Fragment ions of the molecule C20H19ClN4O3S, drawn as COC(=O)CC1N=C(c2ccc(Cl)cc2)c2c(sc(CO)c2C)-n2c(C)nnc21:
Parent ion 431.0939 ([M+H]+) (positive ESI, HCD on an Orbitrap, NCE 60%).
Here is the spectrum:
# > 30 %
341.0621
# 5–30 %
234.0695 296.0822 305.0506 314.0395 329.0620 357.0569 358.0647
